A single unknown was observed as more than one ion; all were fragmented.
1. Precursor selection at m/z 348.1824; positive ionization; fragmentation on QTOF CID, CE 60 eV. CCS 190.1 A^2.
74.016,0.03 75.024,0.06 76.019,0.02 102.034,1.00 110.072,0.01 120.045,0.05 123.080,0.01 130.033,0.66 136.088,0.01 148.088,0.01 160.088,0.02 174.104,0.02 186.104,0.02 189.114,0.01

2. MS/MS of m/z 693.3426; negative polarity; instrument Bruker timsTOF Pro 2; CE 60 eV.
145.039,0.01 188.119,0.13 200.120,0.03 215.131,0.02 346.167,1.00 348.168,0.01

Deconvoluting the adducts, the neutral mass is 347.1751 from 348.1824 as [M+H]+, 347.1749 from 693.3426 as [2M-H]-.
What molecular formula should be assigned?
C20H21N5O
Main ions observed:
from the [M+H]+ precursor, 120.045 C7H6NO+; 102.034 C7H4N+; 75.024 C6H3+
Connectivity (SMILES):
N#Cc1ccc(C(=O)N2CC(c3nc(C4CC4)n[nH]3)C(C3CC3)C2)cc1
